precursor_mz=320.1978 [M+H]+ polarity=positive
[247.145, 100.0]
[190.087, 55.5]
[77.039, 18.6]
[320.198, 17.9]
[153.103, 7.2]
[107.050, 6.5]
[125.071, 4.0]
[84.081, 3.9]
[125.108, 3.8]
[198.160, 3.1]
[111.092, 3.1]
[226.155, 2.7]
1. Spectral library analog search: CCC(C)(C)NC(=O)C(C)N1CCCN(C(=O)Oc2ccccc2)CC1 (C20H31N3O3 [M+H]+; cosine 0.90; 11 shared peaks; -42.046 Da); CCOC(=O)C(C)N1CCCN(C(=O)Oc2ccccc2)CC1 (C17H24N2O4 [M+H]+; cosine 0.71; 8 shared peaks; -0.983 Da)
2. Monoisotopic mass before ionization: 319.1896
3. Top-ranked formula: C17H25N3O3
4. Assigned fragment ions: 247.145 C14H19N2O2+, 190.087 C11H12NO2+, 77.039 C6H5+
5. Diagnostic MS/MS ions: 77.039 = phenyl
6. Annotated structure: CC(C(=O)N(C)C)N1CCCN(C(=O)Oc2ccccc2)CC1
7. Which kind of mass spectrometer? Bruker timsTOF Pro 2
8. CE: 20/40/60 eV combined
9. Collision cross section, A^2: 177.7
